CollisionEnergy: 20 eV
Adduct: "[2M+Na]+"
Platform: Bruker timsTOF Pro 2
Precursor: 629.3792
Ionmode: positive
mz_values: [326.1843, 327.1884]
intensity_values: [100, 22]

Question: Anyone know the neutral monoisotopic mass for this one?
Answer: 303.1947
Question: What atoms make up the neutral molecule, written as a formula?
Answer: C17H25N3O2
Question: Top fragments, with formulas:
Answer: 326.1843 C17H25N3NaO2+
